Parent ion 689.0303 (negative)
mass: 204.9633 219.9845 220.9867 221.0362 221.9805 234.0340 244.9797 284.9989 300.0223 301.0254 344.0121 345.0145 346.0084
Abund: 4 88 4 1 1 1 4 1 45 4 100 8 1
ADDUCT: [2M-H]-
NEUTRAL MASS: 345.0186
FORMULA: C12H12ClN3O5S
PRECURSOR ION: C24H23Cl2N6O10S2-
SMILES: COc1ccc(S(=O)(=O)Nc2cc(C(=O)O)n(C)n2)cc1Cl
INSTRUMENT: Bruker timsTOF Pro 2
COLLISION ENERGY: stepped 20/40/60 eV
CCS: 235.7
